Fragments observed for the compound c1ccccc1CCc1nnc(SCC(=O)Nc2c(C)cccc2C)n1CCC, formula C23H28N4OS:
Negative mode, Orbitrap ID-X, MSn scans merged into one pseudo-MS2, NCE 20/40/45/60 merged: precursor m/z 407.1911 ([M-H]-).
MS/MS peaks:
246.107:100 57.976:35 214.135:14 155.052:10 113.005:8
